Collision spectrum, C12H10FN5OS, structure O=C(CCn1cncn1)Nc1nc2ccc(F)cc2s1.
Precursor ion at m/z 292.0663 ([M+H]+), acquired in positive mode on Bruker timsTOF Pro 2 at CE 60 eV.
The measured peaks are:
strong (>30%): 127.001 154.012 [C7H5FNS+] 169.023 [C7H6FN2S+]
medium (5-30%): 70.040 [C2H4N3+] 83.029 98.040 110.040 136.043 142.012 153.003 [C7H4FNS+] 167.008 [C7H4FN2S+] 167.992 181.023 [C8H6FN2S+] 195.002 [C8H4FN2OS+]
weak (<5%): 124.020
CCS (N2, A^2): 161.2
